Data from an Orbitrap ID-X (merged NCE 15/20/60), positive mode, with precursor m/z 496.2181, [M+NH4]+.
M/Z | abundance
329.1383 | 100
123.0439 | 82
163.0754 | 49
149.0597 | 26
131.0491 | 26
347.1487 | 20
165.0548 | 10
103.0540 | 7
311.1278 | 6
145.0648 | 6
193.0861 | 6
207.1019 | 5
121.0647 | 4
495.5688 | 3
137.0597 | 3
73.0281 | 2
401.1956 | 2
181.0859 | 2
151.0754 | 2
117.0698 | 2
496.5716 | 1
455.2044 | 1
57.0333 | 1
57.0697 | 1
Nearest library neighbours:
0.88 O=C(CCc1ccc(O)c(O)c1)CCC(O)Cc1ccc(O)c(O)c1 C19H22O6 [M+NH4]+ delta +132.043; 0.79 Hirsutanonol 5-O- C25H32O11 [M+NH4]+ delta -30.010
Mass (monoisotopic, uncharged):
478.1839
Formulas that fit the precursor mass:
C24H30O10 (+0.8 ppm), C18H28F6N4O2S (+1.2 ppm), C20H33Cl2FN6S (-1.2 ppm), C14H28F6N4O7 (-4.1 ppm); 147 CHNOPSFCl formulas within 5 ppm
Give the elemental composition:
C24H30O10
Top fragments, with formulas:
329.1383 C19H21O5+, 163.0754 C10H11O2+, 123.0439 C7H7O2+
Structural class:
Phenylpropanoids and polyketides > Diarylheptanoids > Linear diarylheptanoids
NPClassifier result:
Shikimates and Phenylpropanoids / Diarylheptanoids / Linear diarylheptanoids
Compound:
Oregonin
Annotation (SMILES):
O=C(CCc1ccc(O)c(O)c1)CC(CCc1ccc(O)c(O)c1)OC1OCC(O)C(O)C1O
Source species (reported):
Alnus hirsuta, Alnus japonica, Alnus serrulatoides and others
